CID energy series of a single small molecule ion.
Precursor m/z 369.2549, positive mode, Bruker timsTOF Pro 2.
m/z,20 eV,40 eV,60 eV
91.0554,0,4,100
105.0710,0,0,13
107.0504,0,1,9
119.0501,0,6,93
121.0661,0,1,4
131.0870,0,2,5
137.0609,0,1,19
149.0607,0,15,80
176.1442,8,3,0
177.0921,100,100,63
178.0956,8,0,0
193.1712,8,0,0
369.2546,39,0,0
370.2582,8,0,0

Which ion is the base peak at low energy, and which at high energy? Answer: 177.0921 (C11H13O2+) and 91.0554 (C7H7+), respectively.
Which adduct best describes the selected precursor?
[M+H]+
MS2 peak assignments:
177.0921 C11H13O2+; 149.0607 C9H9O2+; 137.0609 C8H9O2+; 119.0501 C8H7O+; 105.0710 C8H9+; 91.0554 C7H7+
From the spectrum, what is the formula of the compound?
C23H32N2O2
Give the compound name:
[1-(3,4-dihydro-2H-1,5-benzodioxepin-7-yl)ethyl][(2-{[methyl(propan-2-yl)amino]methyl}phenyl)methyl]amine
Give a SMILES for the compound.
CC(NCc1ccccc1CN(C)C(C)C)c1ccc2c(c1)OCCCO2
